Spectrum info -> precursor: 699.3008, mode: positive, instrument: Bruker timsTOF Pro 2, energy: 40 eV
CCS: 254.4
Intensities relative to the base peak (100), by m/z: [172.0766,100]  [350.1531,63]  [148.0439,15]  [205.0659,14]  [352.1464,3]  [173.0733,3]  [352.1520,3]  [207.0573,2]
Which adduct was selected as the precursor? [2M+H]+
Formula: C17H23N3O3S
Major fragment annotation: 350.1531 C17H24N3O3S+; 172.0766 C11H10NO+; 148.0439 C5H10NO2S+
Exam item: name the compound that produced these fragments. 1-(4,6-dimethyl-1H-indole-2-carbonyl)-N-methylpiperidine-4-sulfonamide
SMILES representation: C1CN(C(=O)c2cc3c(C)cc(C)cc3[nH]2)CCC1S(=O)(=O)NC
